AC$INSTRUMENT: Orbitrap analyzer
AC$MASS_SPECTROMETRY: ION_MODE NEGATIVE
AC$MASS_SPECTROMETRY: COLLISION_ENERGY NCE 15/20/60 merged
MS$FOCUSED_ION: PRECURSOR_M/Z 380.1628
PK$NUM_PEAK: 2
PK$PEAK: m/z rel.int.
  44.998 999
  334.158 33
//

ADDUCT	[M+HCOO]-
FORMULA	C17H22FN3O3
PRECURSOR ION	C18H23FN3O5-
FRAGMENTS	334.158 C17H21FN3O3-
RDBE	8
SMILES	COc1ccc(CCNC(=O)N2CCN(C3CC3)C(=O)C2)cc1F
